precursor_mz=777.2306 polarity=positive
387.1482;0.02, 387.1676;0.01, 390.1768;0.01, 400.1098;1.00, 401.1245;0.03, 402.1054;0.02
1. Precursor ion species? [2M+Na]+
2. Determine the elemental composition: C18H20FN3O3S
3. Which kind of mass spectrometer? Bruker timsTOF Pro 2
4. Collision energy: 20 eV
5. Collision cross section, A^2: 279.8
